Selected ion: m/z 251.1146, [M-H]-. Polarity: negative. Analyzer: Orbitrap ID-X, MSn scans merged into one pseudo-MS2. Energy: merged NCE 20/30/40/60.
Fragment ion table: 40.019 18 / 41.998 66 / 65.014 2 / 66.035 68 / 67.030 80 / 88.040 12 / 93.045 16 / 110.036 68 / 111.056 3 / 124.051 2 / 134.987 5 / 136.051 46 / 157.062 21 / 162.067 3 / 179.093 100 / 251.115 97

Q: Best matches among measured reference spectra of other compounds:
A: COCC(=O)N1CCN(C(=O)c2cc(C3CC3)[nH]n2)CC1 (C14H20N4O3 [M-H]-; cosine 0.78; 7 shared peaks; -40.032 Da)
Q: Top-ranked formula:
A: C11H16N4O3
Q: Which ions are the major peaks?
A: 179.093 C8H11N4O-; 110.036 C4H4N3O-; 67.030 C3H3N2-
Q: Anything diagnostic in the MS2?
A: 41.998 = cyanate
Q: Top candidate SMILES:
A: COCC(=O)N1CCN(C(=O)c2ccn[nH]2)CC1
